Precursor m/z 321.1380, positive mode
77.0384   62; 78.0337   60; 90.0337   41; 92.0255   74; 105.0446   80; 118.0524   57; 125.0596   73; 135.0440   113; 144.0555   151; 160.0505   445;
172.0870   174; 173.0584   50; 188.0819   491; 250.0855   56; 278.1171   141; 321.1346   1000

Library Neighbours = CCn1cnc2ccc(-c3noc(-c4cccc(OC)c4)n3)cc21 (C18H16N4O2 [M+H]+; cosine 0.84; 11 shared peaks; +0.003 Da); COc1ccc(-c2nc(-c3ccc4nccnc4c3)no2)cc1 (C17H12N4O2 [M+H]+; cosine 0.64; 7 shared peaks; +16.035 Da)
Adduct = [M+H]+
Neutral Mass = 320.1307
Candidate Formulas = C15H20N4O2S (+0.1 ppm), C16H26Cl2O2 (-0.8 ppm), C10H23F2N2O5P (-1.7 ppm), C11H23ClF2N2O4 (-2.2 ppm); 23 CHNOPSFCl formulas within 5 ppm
Formula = C15H20N4O2S
Fragments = 92.0255 C6H4O+, 78.0337 C5H4N+, 77.0384 C6H5+
Smiles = CCCSc1n[nH]c(=O)nc1Nc1ccccc1OC(C)C
Instrument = Orbitrap ID-X, MSn scans merged into one pseudo-MS2
Collision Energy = NCE 20/40/60 merged
